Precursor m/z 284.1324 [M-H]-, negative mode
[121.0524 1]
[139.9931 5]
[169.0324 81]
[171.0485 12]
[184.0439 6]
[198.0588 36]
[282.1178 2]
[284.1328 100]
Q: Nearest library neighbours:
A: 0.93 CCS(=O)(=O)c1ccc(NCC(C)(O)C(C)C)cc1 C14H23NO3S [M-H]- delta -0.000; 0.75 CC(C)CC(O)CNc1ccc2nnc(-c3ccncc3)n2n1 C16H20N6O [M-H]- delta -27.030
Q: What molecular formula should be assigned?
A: C14H23NO3S
Q: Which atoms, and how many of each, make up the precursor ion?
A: C14H22NO3S-
Q: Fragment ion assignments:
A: 198.0588 C9H12NO2S-, 171.0485 C8H11O2S-, 169.0324 C8H9O2S-
Q: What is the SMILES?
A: CCS(=O)(=O)c1ccc(NCC(O)C(C)(C)C)cc1
Q: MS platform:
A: Bruker timsTOF Pro 2
Q: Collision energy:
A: 20 eV
Q: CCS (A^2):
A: 172.4
